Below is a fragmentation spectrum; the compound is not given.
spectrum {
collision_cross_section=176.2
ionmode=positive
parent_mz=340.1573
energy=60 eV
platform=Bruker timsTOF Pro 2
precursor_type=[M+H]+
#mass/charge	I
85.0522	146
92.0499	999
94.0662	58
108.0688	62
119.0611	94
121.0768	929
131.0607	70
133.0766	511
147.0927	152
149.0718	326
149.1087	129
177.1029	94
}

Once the [M+H]+ adduct is accounted for, M = 340.1573 - 1.0073 = 339.1500 Da.
Formula: C18H18FN5O, +1.4 ppm, RDBE 12 (one of 43 candidates at 10 ppm).
Fragments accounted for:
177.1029 C10H13N2O+, loss of C8H6FN3
149.0718 C8H9N2O+, loss of C10H10FN3
131.0607 C8H7N2+, loss of C10H12FN3O
92.0499 C6H6N+, loss of C12H13FN4O
Here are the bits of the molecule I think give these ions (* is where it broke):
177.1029 *Cc1cccnc1N1CCOCC1
131.0607 *c1ncnc2c(*)cccc12
92.0499 *Cc1cccnc1*
Correct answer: c1(F)cccc2c(NCc3cccnc3N3CCOCC3)ncnc12 with formula C18H18FN5O
